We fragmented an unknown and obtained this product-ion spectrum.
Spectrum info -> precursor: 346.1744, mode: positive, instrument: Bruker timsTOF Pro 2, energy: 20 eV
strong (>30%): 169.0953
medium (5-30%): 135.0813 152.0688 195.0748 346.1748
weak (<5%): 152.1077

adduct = [M+H]+
formula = C16H22F3N3O2
groups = tertiary amine; urea; benzene ring; pyrrolidine; trifluoromethyl
smiles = CCOc1cccc(CNC(=O)NC2CCN(CC(F)(F)F)C2)c1
